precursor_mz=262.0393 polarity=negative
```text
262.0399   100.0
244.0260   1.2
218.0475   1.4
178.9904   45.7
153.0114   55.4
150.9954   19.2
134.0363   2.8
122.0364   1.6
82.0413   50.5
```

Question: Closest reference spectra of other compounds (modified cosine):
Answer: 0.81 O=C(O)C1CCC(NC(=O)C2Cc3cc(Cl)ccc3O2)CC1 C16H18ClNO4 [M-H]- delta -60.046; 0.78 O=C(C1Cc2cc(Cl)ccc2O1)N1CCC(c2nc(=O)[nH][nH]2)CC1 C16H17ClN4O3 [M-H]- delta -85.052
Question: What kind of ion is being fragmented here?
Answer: [M-H]-
Question: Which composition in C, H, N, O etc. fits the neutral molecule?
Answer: C12H10ClN3O2
Question: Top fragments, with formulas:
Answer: 178.9904 C9H4ClO2-; 153.0114 C8H6ClO-; 150.9954 C8H4ClO-; 82.0413 C3H4N3-
Question: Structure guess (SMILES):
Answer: O=C(Nc1cn[nH]c1)C1Cc2cc(Cl)ccc2O1
Question: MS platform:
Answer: Bruker timsTOF Pro 2
Question: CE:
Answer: 20 eV
Question: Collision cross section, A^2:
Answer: 160.9
